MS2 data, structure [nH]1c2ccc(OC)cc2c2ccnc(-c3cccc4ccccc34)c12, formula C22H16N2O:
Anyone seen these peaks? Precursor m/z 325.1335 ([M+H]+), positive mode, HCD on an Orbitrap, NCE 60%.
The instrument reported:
Strong (30-100%): 282.1153 [C20H14N2+] | Medium (5-30%): 310.1103 [C21H14N2O+] 281.1076 [C20H13N2+] | Weak (0-5%): 325.1335 [C22H17N2O+]
